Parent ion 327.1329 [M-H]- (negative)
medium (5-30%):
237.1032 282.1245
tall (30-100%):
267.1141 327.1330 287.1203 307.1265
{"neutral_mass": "328.1399", "candidate_formulas": "C16H19F3N2O2 (+1.0 ppm), C21H22ClF (+2.3 ppm), C13H21ClN6O2 (-3.9 ppm), C9H22FN6O4P (-6.8 ppm); 51 CHNOPSFCl formulas within 10 ppm", "formula": "C16H19F3N2O2", "smiles": "C(=O)(Nc1cnc2c(c1)COCC2)C1CCCCC1C(F)(F)F", "instrument": "Bruker timsTOF Pro 2", "collision_energy": "20 eV", "ccs": "177.1"}
